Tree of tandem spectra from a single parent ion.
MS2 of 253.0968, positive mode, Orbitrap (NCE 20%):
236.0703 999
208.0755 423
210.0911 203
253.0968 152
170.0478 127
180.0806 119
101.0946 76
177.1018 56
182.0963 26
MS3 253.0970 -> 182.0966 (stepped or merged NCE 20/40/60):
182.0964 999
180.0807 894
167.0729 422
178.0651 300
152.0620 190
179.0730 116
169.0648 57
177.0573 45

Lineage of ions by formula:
C15H13N2O2+ -(C2HNO2)-> C13H12N+
Which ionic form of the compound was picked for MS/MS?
[M+H]+
Molecular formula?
C15H12N2O2
Report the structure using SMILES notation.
NC(=O)N1c2ccccc2CC(=O)c2ccccc21
Compound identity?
Oxcarbazepine
